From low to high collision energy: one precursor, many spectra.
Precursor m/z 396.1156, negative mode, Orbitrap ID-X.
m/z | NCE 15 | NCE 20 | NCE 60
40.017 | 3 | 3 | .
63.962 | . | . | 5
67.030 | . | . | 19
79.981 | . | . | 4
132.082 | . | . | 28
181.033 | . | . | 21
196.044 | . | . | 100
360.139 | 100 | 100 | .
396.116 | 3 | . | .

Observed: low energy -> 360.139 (C18H22N3O3S-) base peak; high energy -> 196.044 (C9H10NO2S-) base peak.
{"adduct": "[M+Cl]-", "fragments": "360.139 C18H22N3O3S-; 196.044 C9H10NO2S-; 181.033 C9H9O2S-; 132.082 C9H10N-; 67.030 C3H3N2-", "formula": "C18H23N3O3S", "smiles": "O=S(=O)(NC1CC(Cn2cccn2)CC1O)c1cccc(C2CC2)c1"}
